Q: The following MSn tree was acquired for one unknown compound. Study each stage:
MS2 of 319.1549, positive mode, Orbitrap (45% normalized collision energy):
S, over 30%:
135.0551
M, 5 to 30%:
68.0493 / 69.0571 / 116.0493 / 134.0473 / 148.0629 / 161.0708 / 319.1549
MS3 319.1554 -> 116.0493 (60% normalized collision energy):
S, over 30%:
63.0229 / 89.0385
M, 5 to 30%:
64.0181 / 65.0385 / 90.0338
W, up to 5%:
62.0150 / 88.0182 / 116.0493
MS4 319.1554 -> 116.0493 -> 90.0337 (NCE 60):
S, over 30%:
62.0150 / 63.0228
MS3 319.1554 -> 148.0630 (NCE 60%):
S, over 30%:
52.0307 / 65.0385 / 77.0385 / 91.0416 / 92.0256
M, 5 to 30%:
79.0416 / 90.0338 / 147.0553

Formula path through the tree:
C19H19N4O+ -(C11H13N3O)-> C8H6N+ -(C2H2)-> C6H4N+
C19H19N4O+ -(C11H11N2)-> C8H8N2O+
{"adduct": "[M+H]+", "formula": "C19H18N4O", "smiles": "N#Cc1cccc(CN2CCN(c3nc4ccccc4o3)CC2)c1"}
